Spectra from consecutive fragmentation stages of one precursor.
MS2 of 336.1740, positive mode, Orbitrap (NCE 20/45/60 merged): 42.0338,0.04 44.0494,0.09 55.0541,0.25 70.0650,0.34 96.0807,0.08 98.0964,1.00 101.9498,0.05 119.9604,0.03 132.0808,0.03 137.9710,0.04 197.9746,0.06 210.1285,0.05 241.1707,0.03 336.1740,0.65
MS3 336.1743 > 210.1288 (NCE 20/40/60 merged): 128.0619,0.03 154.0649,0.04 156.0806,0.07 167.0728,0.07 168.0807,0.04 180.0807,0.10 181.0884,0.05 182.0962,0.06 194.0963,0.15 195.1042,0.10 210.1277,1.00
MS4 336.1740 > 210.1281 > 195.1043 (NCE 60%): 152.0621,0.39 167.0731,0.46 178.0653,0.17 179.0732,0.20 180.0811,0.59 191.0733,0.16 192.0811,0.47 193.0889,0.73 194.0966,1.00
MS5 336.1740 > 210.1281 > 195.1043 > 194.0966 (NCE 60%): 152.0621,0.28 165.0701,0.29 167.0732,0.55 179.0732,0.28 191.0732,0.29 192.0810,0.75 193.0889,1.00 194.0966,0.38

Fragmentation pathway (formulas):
C17H26N3O2S+ -(C2H10N2O2S)-> C15H16N+ -(CH3)-> C14H13N+ -(H)-> C14H12N+
ADDUCT: [M+H]+
FORMULA: C17H25N3O2S
NAME: naratriptan
SMILES: CNS(=O)(=O)CCc1ccc2[nH]cc(C3CCN(C)CC3)c2c1
